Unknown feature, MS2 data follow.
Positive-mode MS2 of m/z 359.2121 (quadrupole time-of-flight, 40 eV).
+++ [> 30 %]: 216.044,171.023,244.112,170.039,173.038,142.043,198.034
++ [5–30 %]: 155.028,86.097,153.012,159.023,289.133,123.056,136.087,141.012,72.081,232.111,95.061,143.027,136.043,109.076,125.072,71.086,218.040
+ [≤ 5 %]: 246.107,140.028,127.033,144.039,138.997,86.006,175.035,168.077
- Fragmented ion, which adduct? [M+H]+
- Formula: C16H30N4O3S
- What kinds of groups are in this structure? amide; sulfonamide; pyrazole
- Any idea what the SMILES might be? CCN(CC)S(=O)(=O)c1c(C)nn(CC(=O)NC(C)(C)CC)c1C
